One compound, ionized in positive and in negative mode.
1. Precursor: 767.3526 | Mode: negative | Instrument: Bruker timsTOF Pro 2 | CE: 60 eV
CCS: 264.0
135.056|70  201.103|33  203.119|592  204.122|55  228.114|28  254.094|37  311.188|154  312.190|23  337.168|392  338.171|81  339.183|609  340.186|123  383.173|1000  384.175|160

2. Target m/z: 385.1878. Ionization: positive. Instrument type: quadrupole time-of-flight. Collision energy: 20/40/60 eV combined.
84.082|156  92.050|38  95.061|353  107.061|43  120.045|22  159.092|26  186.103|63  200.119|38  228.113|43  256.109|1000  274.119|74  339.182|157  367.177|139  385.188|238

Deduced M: 384.1799 from 767.3526 as [2M-H]-; 384.1805 from 385.1878 as [M+H]+.
Formula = C20H24N4O4
Fragments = from the [2M-H]- precursor, 383.173 C20H23N4O4-; 339.183 C19H23N4O2-; 337.168 C19H21N4O2-; 311.188 C18H23N4O-; 203.119 C12H15N2O-
Smiles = Cn1cc(CCC(=O)Nc2cccc(C(=O)N3CCCCC3C(=O)O)c2)cn1
